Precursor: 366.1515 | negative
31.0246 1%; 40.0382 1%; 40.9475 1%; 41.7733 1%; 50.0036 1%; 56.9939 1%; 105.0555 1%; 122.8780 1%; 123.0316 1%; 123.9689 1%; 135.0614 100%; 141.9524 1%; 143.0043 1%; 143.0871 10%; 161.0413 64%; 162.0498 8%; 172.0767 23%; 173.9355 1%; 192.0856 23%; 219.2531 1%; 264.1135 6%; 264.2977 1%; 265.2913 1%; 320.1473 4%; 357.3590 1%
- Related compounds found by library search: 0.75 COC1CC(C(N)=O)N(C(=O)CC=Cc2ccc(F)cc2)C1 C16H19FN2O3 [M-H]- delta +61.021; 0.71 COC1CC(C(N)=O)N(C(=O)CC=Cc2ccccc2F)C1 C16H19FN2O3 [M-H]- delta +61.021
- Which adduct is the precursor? [M-H]-
- What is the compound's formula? C22H22FNO3
- Structure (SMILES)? c1cccc(C2(C(=O)O)CCN(C(=O)C3CC3c3ccc(F)cc3)CC2)c1
- Which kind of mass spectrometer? Bruker timsTOF Pro 2
- Collision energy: 40 eV
- Collision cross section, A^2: 209.1
